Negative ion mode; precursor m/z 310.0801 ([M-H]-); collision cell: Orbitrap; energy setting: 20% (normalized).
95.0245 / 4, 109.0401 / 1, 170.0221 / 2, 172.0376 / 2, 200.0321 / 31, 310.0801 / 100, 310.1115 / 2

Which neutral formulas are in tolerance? C9H13ClF3N7 (+0.2 ppm), C13H23Cl2NOS (-1.2 ppm), C12H9N9O2 (-1.7 ppm), C14H12F3N3O2 (-2.5 ppm), C16H16ClF2NO (-4.7 ppm); 25 CHNOPSFCl formulas within 5 ppm. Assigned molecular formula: C14H12F3N3O2. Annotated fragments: 95.0245 C4H3N2O-. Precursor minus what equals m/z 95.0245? C10H8F3NO. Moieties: amide; methoxy; benzene ring; pyrimidine; trifluoromethyl. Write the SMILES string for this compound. C(F)(F)(F)c1ccc(CNC(=O)c2cnc(OC)nc2)cc1. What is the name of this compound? 2-METHOXY-N-{[4-(TRIFLUOROMETHYL)PHENYL]METHYL}PYRIMIDINE-5-CARBOXAMIDE.
